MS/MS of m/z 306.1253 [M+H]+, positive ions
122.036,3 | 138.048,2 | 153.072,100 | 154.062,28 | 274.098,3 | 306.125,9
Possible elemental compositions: C15H16FN3O3 (+1.5 ppm), C10H19F4N3OS (-1.5 ppm), C12H21Cl2N5 (+2.0 ppm), C13H13F2N7 (-6.6 ppm), C7H21ClFN7OS (-6.8 ppm); 41 CHNOPSFCl formulas within 10 ppm. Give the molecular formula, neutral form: C15H16FN3O3. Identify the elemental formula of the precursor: C15H17FN3O3+. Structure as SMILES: COC(=O)c1ccc(NC(C)c2cc(F)ccc2OC)nn1. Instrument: Bruker timsTOF Pro 2. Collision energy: 20 eV. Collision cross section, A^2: 170.0.
